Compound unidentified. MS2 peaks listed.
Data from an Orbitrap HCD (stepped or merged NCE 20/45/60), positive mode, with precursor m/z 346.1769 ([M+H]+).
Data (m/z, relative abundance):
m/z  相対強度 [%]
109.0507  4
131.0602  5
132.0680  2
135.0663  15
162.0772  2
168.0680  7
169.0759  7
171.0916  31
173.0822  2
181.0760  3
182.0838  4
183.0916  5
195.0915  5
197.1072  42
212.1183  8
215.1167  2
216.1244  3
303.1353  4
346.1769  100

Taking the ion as [M+H]+, the neutral mass is 346.1769 - 1.0073 = 345.1696 Da.
Even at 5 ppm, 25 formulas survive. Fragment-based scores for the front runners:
C19H19N7 -1.7 ppm, 100%
C9H25FN7O4P +1.9 ppm, 72%
C18H23N3O4 +2.2 ppm, 80%
C16H20FN7O -5.0 ppm, 98%
Fragment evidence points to C19H19N7; deviation -1.7 ppm, 14 rings plus double bonds.
Subformula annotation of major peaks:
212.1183 C13H14N3+, loss of C6H6N4
197.1072 C13H13N2+, loss of C6H7N5
195.0915 C13H11N2+, loss of C6H9N5
183.0916 C12H11N2+, loss of C7H9N5
171.0916 C11H11N2+, loss of C8H9N5
169.0759 C11H9N2+, loss of C8H11N5
168.0680 C11H8N2+, loss of C8H12N5
135.0663 C6H7N4+, loss of C13H13N3
131.0602 C8H7N2+, loss of C11H13N5
Bond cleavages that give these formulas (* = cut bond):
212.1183 *N1CCC(c2ccc3cccnc3n2)CC1
197.1072 *CCC(CC*)c1ccc2cccnc2n1
195.0915 *CCC(CC*)c1ccc2cccnc2n1
135.0663 *c1nccn2c(C)nnc12
Answer: C19H19N7, c1ccnc2nc(C3CCN(c4nccn5c(C)nnc45)CC3)ccc12
